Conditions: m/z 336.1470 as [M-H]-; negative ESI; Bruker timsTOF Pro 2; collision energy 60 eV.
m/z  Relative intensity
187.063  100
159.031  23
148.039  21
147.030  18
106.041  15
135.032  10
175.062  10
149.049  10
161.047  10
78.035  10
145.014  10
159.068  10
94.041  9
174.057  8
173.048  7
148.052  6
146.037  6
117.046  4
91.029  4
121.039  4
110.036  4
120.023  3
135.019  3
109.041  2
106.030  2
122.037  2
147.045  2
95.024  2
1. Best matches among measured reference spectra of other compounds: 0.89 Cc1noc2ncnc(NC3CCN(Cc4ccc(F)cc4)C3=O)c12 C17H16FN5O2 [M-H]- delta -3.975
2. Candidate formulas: C12H24ClF4N3O (-0.4 ppm), C18H19N5O2 (+1.2 ppm), C13H20ClN9 (+3.7 ppm), C10H24ClN9S (-6.3 ppm); 38 CHNOPSFCl formulas within 10 ppm
3. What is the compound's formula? C18H19N5O2
4. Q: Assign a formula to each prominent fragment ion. 187.063 C9H7N4O-; 175.062 C8H7N4O-; 161.047 C7H5N4O-; 159.031 C7H3N4O-; 149.049 C6H5N4O-; 147.030 C6H3N4O-; 135.032 C5H3N4O-; 106.041 C5H4N3-
5. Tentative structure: Cc1ccc(CN2CCC(Nc3ncnc4onc(C)c34)C2=O)cc1
